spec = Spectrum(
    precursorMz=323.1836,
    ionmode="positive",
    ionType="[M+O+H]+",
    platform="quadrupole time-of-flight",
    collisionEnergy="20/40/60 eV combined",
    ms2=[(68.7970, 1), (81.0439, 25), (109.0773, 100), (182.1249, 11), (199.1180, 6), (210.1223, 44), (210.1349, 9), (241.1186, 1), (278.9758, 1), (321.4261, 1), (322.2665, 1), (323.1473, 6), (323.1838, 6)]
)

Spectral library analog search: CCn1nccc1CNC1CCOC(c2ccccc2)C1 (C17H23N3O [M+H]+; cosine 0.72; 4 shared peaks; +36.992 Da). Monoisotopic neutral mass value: 306.1804. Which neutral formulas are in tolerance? C19H27FS (-1.1 ppm), C14H22N6O2 (+3.2 ppm), C13H26N2O6 (+7.6 ppm); 20 CHNOPSFCl formulas within 10 ppm. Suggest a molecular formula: C14H22N6O2. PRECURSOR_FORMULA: C14H23N6O3+. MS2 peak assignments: 199.1180 C8H15N4O2+, 109.0773 C6H9N2+, 81.0439 C4H5N2+. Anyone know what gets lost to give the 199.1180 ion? C6H8N2O. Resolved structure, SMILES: o1nc(N(C)C)nc1CN1CCOC(c2cnn(CC)c2)C1.
